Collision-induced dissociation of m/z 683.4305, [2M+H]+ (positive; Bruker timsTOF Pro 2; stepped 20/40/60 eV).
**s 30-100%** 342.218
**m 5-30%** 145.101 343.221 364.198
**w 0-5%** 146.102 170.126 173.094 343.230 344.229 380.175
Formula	C20H27N3O2
Smiles	Cc1cc(C)cc(C2(C(=O)N3CCCC(N4CCNC4=O)C3)CC2)c1
Name	1-{1-[1-(3,5-dimethylphenyl)cyclopropanecarbonyl]piperidin-3-yl}imidazolidin-2-one
